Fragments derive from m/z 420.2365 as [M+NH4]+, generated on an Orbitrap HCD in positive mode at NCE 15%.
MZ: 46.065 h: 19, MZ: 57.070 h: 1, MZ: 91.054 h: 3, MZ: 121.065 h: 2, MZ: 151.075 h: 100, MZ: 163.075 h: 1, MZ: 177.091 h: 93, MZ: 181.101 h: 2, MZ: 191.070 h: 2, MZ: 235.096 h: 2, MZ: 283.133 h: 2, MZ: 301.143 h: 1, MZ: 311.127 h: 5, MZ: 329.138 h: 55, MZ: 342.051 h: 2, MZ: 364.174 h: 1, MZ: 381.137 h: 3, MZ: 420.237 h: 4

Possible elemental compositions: C16H27FN6O5 (-0.1 ppm), C16H33ClF2N4OS (-1.2 ppm), C21H32F2O3S (-3.4 ppm), C23H30O6 (-3.9 ppm), C16H30ClF3N4O2 (+4.3 ppm); 45 CHNOPSFCl formulas within 5 ppm
Elemental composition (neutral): C23H30O6
What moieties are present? ester, alcohol, methoxy, benzene ring
Please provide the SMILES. C(=O)(COc1cccc(C(O)CCc2ccc(OC)c(OC)c2)c1)OC(C)(C)C
